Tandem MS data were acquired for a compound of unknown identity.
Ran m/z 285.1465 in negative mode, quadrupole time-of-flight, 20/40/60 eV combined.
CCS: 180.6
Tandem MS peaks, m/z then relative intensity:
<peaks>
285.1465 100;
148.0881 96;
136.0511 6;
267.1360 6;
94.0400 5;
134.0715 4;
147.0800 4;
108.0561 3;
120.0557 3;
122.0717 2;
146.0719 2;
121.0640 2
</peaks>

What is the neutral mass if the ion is [M-H]-? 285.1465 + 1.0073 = 286.1538 Da.
Of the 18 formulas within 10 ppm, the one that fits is C14H18N6O (-1.5 ppm, RDBE 9).
Fragment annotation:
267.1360 C14H15N6-, loss of water (H2O)
148.0881 C8H10N3-, loss of C6H7N3O
136.0511 C6H6N3O-, loss of C8H11N3
134.0715 C7H8N3-, loss of C7H9N3O
108.0561 C5H6N3-, loss of C9H11N3O
94.0400 C4H4N3-, loss of C10H13N3O
The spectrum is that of N-{[(2R,5S)-5-(3-cyclopropyl-1H-1,2,4-triazol-5-yl)oxolan-2-yl]methyl}pyrazin-2-amine, C14H18N6O, SMILES c1cnc(NCC2CCC(c3nc(C4CC4)n[nH]3)O2)cn1.
